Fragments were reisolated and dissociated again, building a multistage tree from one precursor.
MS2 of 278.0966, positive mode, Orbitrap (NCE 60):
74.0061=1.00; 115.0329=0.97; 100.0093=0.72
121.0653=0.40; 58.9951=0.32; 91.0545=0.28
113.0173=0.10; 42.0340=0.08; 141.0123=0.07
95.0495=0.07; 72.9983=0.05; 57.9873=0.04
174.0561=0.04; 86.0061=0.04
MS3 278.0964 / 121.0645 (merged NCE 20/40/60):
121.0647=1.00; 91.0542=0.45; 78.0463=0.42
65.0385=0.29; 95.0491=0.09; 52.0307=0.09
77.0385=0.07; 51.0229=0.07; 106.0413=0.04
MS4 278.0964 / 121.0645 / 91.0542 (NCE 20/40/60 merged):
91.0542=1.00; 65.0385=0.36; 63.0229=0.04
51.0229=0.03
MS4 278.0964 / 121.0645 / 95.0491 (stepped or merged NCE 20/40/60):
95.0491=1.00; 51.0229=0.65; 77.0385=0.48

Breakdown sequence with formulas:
C13H16N3O2S+, minus C5H7N3OS gives C8H9O+, minus CH2O gives C7H7+
C13H16N3O2S+, minus C5H7N3OS gives C8H9O+, minus C2H2 gives C6H7O+
1. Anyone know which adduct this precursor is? [M+H]+
2. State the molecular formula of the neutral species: C13H15N3O2S
3. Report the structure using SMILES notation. O=C(NCc1cccc(OC)c1)c1cnc(NC)s1
